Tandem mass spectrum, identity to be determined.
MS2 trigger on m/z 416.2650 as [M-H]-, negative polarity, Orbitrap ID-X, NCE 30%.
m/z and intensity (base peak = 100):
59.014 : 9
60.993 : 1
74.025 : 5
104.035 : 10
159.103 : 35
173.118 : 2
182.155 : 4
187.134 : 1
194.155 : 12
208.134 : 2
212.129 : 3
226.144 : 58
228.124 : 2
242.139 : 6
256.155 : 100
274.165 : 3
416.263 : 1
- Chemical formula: C21H39NO7
- Enter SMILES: CC(C)CCCCC(CC(=O)NC(CO)C(=O)O)OC(=O)CC(O)CCC(C)C
